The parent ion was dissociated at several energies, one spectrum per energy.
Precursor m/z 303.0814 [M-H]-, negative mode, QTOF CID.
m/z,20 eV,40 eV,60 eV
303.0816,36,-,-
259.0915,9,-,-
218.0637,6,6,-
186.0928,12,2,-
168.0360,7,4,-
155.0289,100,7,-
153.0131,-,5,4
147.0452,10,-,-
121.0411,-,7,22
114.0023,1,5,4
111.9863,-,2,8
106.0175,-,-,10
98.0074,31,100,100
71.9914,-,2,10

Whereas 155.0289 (C6H7N2OS-) is the most intense fragment under gentle conditions, 98.0074 (C4H4NS-) prevails under harsh ones.
fragments: 155.0289 C6H7N2OS-; 98.0074 C4H4NS-
formula: C15H16N2O3S
smiles: Cc1nscc1C(=O)N(C)C(Cc1ccccc1)C(=O)O
